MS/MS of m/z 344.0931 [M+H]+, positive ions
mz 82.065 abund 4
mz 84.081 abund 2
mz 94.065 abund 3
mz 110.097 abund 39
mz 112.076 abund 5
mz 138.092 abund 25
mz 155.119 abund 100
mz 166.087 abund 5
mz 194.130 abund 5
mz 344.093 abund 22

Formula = C15H19Cl2N3O2
Fragments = 166.087 C9H12NO2+; 155.119 C8H15N2O+; 138.092 C8H12NO+; 112.076 C6H10NO+; 110.097 C7H12N+; 94.065 C6H8N+; 82.065 C5H8N+
Diagnostic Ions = 84.081 = tetrahydropyridinium (piperidine type)
Rdbe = 7
Smiles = Clc1ccc(Cl)c(NC(=O)C(C)N2CCCC(C(N)=O)C2)c1
Instrument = Bruker timsTOF Pro 2
Collision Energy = 20/40/60 eV combined
Ccs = 181.6
